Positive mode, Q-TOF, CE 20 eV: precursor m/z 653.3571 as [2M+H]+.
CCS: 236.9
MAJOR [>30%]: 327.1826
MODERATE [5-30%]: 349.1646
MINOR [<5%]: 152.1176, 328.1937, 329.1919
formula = C18H22N4O2
fragments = 327.1826 C18H23N4O2+
smiles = Cc1ccccc1C(=O)NCC(=O)N1CCCC(c2ccn[nH]2)C1
